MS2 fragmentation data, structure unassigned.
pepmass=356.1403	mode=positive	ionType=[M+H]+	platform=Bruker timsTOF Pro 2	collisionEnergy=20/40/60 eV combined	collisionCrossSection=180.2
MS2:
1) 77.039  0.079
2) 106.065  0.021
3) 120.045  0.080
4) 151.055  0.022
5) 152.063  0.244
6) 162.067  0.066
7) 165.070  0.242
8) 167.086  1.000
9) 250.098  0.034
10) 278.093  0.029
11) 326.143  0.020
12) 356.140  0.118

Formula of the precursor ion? C22H18N3O2+. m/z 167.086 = C13H11+. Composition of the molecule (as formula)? C22H17N3O2. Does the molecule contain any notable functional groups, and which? amide, benzene ring. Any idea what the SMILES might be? O=C(Nc1nonc1-c1ccccc1)C(c1ccccc1)c1ccccc1. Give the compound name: 2,2-diphenyl-N-(4-phenyl-1,2,5-oxadiazol-3-yl)acetamide.
